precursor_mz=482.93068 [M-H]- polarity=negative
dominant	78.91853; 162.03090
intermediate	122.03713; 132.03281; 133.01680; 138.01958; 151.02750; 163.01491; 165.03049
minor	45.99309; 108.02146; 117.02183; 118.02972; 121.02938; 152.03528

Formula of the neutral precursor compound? C16H14Br2N4O4. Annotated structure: Cc1c(Br)cc(NCC(=O)NN=Cc2cc([N+](=O)[O-])ccc2O)cc1Br. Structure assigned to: L67. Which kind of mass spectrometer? Orbitrap ID-X. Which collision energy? 60% (normalized).
